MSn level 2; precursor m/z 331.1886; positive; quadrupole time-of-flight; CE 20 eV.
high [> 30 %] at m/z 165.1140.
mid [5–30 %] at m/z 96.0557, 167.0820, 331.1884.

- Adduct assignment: [M+H]+
- State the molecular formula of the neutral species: C16H22N6O2
- How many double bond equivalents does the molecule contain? 9
- Structure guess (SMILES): CC(=O)NCc1cc(OC2CCN(Cc3cnn(C)n3)C2)ccn1
- Name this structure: N-{[4-({1-[(2-methyl-2H-1,2,3-triazol-4-yl)methyl]pyrrolidin-3-yl}oxy)pyridin-2-yl]methyl}acetamide
